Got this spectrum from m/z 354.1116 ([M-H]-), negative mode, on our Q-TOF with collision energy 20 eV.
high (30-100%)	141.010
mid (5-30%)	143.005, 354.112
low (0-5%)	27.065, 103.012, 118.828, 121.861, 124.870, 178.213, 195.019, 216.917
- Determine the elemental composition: C17H22ClNO5
- Major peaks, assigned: 141.010 C7H6ClO-
- Candidate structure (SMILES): Cc1cc(Cl)ccc1OC(C)C(=O)N(CC(=O)O)C1CCOCC1
